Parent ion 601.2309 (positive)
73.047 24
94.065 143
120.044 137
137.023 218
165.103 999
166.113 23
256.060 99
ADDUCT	[2M+H]+
FORMULA	C16H16N2O4
FRAGMENTS	256.060 C14H10NO4+, 165.103 C9H13N2O+, 137.023 C7H5O3+, 120.044 C7H6NO+, 94.065 C6H8N+
GROUPS	amide, phenol, benzene ring
SMILES	CCNC(=O)c1cccc(NC(=O)c2c(O)cccc2O)c1
INSTRUMENT	Bruker timsTOF Pro 2
COLLISION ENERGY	60 eV
CCS	232.1
